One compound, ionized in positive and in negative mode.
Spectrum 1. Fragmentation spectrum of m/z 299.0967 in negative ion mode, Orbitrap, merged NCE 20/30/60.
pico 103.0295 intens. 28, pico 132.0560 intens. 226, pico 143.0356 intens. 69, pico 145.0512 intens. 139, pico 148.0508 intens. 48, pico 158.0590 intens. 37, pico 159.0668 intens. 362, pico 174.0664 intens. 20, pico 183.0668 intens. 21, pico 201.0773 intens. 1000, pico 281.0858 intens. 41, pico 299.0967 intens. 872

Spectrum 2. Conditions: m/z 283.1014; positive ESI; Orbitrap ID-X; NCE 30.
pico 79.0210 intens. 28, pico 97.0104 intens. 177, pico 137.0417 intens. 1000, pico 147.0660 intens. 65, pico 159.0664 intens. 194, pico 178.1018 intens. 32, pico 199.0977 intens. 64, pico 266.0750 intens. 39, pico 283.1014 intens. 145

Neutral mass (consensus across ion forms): 300.1040 from 299.0967 as [M-H]-, 300.1047 from 283.1014 as [M+H-H2O]+
{"formula": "C15H16N4OS", "fragments": "from the [M-H]- precursor, 201.0773 C10H9N4O-, 159.0668 C8H7N4-, 145.0512 C7H5N4-, 143.0356 C7H3N4-, 132.0560 C7H6N3-", "smiles": "CC(O)(CNc1ncnc2cnccc12)Cc1ccsc1"}
